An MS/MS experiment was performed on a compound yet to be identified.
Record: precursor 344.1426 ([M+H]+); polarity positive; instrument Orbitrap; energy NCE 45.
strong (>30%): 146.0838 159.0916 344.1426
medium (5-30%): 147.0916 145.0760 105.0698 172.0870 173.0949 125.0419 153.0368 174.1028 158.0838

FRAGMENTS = 159.0916 C10H11N2+, 147.0916 C9H11N2+, 146.0838 C9H10N2+
FORMULA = C18H21N3O2S
GROUPS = sulfonamide; benzene ring; pyridine; imidazole
SMILES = Cc1ccc(S(=O)(=O)NCCc2cn3cccc(C)c3n2)c(C)c1
